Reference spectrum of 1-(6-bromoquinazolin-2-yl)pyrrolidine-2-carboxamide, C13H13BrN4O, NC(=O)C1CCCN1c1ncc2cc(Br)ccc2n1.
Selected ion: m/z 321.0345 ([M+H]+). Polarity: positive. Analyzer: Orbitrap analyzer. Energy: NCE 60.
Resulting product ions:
strong (>30%): 276.013
medium (5-30%): 224.965 258.986 260.989 273.997
weak (<5%): 96.044 208.971 246.986
